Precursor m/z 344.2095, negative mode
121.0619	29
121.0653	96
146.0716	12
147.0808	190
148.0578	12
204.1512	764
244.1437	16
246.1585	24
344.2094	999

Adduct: [M-H]-
Neutral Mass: 345.2165
Candidate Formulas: C18H27N5O2 (+0.9 ppm), C15H31ClF3N3 (+2.7 ppm), C13H28ClN9 (+3.4 ppm), C12H29F2N5O4 (-5.7 ppm), C16H26F3N5 (+8.0 ppm); 18 CHNOPSFCl formulas within 10 ppm
Formula: C18H27N5O2
Fragments: 204.1512 C12H18N3-
Smiles: Cc1cc(NC(=O)CN2CCNC(=O)C2)cnc1N1CCCCC1C
Instrument: Bruker timsTOF Pro 2
Collision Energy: stepped 20/40/60 eV
Ccs: 196.7
